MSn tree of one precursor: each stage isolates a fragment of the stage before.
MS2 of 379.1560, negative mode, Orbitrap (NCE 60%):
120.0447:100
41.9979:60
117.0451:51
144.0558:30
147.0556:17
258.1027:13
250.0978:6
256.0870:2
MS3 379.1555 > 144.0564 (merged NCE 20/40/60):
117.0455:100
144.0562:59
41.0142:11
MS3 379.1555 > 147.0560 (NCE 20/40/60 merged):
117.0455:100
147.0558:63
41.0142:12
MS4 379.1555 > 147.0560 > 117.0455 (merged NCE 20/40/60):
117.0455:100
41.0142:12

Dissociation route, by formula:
C24H19N4O- -(C16H13NO)-> C8H6N3-
{"adduct": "[M-H]-", "formula": "C24H20N4O", "smiles": "O=C(NC(Cc1c[nH]c2ccccc12)c1nc2ccccc2[nH]1)c1ccccc1"}
